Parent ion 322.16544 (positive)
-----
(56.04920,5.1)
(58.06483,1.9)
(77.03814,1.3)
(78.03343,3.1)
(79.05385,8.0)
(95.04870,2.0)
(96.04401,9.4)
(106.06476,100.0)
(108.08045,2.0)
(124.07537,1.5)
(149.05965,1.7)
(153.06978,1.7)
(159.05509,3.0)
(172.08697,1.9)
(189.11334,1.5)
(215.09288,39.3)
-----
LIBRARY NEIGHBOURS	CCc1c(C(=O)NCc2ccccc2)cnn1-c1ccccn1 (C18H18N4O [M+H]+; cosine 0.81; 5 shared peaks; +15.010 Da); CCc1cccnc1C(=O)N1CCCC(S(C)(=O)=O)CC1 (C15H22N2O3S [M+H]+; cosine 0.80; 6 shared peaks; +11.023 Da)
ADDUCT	[M+H]+
NEUTRAL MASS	321.1590
FORMULA	C18H19N5O
PRECURSOR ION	C18H20N5O+
FRAGMENTS	215.09288 C11H11N4O+; 106.06476 C7H8N+; 79.05385 C6H7+; 78.03343 C5H4N+
SMILES	c1(NC(=O)c2ncccc2CC)cccc(-c2nnc(C)n2C)c1
INSTRUMENT	Orbitrap ID-X
COLLISION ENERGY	NCE 60
